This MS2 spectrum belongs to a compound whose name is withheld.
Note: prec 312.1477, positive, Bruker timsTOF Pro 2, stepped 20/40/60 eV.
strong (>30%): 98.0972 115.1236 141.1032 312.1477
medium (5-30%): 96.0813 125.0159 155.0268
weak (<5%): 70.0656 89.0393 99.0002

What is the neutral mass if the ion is [M+H]+? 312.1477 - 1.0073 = 311.1404 Da.
formula_candidates=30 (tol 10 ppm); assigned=C15H22ClN3O2; error=+1.2 ppm; rdbe=6
Candidate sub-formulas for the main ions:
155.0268 C8H8ClO+, loss of C7H15N3O
141.1032 C7H13N2O+, loss of C8H10ClNO
125.0159 C7H6Cl+, loss of C8H17N3O2; chlorobenzyl
115.1236 C6H15N2+, loss of C9H8ClNO2
98.0972 C6H12N+, loss of C9H11ClN2O2
96.0813 C6H10N+, loss of C9H13ClN2O2
89.0393 C7H5+, loss of C8H18ClN3O2
Pretty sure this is COc1cc(Cl)ccc1CNC(=O)NCC1CCCN1C - formula checks out as C15H22ClN3O2.
